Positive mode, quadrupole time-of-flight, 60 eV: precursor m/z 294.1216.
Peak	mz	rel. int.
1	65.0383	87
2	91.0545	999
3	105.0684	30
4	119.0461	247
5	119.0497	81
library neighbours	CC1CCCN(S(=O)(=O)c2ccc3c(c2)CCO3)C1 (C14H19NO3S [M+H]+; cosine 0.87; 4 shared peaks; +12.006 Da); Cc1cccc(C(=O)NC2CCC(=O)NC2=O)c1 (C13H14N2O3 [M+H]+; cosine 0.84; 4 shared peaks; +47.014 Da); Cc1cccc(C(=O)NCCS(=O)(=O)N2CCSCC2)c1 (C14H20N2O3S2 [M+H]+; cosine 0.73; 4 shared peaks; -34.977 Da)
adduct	[M+Na]+
formula	C15H17N3O2
fragments	119.0497 C8H7O+, 119.0461 C6H8NaO+, 91.0545 C7H7+, 65.0383 C5H5+
smiles	Cc1ccc(C(=O)N2CCCCC2c2ncon2)cc1
